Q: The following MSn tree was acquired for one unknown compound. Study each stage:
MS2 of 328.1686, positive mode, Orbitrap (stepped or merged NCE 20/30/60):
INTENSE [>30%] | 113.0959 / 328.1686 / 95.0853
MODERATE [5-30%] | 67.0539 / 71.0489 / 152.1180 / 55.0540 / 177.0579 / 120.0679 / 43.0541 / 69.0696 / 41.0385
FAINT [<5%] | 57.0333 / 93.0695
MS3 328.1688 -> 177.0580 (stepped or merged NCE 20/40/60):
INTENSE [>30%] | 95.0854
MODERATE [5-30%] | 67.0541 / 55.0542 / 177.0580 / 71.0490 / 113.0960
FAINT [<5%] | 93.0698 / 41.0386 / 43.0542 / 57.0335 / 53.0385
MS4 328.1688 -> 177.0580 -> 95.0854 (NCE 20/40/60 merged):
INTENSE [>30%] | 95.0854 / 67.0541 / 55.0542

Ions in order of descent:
C15H26N3O3S+ -(C8H13N3)-> C7H13O3S+ -(H2O3S)-> C7H11+
ADDUCT	[M+H]+
FORMULA	C15H25N3O3S
SMILES	O=S(=O)(CCC1CCCOC1)N1CCCC(c2ccn[nH]2)C1
